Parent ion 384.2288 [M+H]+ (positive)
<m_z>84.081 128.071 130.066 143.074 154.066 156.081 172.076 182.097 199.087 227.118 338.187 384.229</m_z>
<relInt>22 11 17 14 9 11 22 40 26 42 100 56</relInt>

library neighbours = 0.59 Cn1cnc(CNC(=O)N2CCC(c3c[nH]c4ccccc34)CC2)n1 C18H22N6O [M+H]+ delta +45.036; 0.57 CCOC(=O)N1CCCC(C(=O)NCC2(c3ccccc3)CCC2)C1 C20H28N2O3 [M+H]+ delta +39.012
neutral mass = 383.2209
formula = C22H29N3O3
diagnostic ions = 130.066 = indolylmethyl (quinolinium), 84.081 = tetrahydropyridinium (piperidine type)
smiles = CCOC(=O)N1CCCC(C(=O)N2CCC(c3c[nH]c4ccccc34)CC2)C1
instrument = Bruker timsTOF Pro 2
collision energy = 20/40/60 eV combined
ccs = 199.6
